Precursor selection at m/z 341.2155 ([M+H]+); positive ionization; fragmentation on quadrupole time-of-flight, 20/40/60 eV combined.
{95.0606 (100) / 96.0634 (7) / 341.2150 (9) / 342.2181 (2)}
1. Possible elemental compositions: C17H26F2N4O (+2.2 ppm), C17H34F2S2 (+3.6 ppm), C18H35Cl2F (-5.2 ppm), C10H23F3N10 (+6.8 ppm), C16H34ClFN2S (-9.7 ppm); 26 CHNOPSFCl formulas within 10 ppm
2. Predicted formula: C17H26F2N4O
3. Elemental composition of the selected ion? C17H27F2N4O+
4. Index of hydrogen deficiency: 6
5. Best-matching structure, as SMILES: O=C(C1CCCC(F)(F)C1)N1CCCN(Cc2cnn(C)c2)CC1
